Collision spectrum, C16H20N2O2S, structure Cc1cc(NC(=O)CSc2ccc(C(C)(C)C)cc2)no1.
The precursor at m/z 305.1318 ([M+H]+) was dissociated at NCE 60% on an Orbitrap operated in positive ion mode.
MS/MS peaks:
[123.0266|25.6(C7H7S+) 99.0554|100.0(C4H7N2O+) 72.0444|15.8 71.0604|4.6(C3H7N2+) 57.0699|53.6(C4H9+) 55.0180|4.0 44.9794|7.2(CHS+) 44.0495|22.0]
